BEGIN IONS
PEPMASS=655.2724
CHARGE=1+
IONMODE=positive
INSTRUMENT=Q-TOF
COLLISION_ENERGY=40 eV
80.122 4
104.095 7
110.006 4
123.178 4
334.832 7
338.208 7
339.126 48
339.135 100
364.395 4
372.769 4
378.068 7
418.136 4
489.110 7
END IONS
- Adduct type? [2M+Na]+
- What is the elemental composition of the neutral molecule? C17H20N2O4
- Structure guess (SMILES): C(OCC1CCCO1)C(=O)Nc1ccccc1-c1ncc(C)o1
